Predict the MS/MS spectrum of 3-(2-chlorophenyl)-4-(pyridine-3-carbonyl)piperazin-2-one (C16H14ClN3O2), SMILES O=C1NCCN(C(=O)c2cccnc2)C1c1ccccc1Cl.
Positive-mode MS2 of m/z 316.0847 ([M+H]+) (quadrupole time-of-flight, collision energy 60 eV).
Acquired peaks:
major (30-100%):
78.034, 106.029
moderate (5-30%):
80.050, 108.044, 125.015, 135.056, 149.072
minor (0-5%):
103.054
